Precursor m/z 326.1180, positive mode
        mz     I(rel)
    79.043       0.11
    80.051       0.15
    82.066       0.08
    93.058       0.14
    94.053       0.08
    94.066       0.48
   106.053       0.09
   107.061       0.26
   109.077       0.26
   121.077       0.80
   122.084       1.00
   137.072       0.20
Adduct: [M+H]+
Neutral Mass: 325.1096
Candidate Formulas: C13H24ClNO4S (-2.3 ppm), C14H19N3O4S (+3.4 ppm), C9H17F2N7O2S (-7.8 ppm); 56 CHNOPSFCl formulas within 10 ppm
Formula: C14H19N3O4S
Fragments: 122.084 C7H10N2+; 121.077 C7H9N2+; 109.077 C6H9N2+; 107.061 C6H7N2+; 94.066 C6H8N+; 93.058 C6H7N+; 80.051 C5H6N+; 79.043 C5H5N+
Groups: carboxylic acid, sulfonamide, pyridine, pyrrolidine
Smiles: c1cc(S(=O)(=O)N2C3CCC2C(C(=O)O)C3)cnc1N(C)C
Instrument: Bruker timsTOF Pro 2
Collision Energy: 60 eV
Ccs: 173.2
